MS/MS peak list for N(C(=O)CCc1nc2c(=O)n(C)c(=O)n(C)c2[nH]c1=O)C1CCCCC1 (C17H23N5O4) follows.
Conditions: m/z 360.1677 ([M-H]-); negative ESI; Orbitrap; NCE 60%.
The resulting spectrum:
41.9981	76
163.0382	23
202.0491	28
205.0360	559
217.0725	226
219.0518	33
220.0595	999
233.0675	338
235.0832	33
260.0783	33
261.0624	103
278.0891	28
314.1622	24
360.1674	107
